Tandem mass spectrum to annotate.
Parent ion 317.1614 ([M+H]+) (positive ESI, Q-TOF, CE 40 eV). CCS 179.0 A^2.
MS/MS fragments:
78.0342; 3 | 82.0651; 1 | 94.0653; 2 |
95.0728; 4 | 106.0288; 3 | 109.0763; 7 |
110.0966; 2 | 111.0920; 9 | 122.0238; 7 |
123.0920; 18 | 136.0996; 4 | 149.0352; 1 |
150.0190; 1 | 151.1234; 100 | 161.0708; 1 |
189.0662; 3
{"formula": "C16H20N4O3", "name": "6-{[1-(1,3,5-trimethyl-1H-pyrazol-4-yl)propyl]carbamoyl}pyridine-2-carboxylic acid", "smiles": "CCC(NC(=O)c1cccc(C(=O)O)n1)c1c(C)nn(C)c1C"}
